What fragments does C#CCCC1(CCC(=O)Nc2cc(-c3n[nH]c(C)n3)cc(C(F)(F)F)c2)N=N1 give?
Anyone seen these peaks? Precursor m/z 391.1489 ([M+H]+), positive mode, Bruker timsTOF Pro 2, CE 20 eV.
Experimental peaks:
high (> 30 %) | 363.144, 269.065, 95.086, 243.086
mid (5–30 %) | 93.070, 241.070, 321.132, 391.149, 226.059, 335.143, 121.065, 319.117, 79.054, 309.096
Collision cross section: 193.5
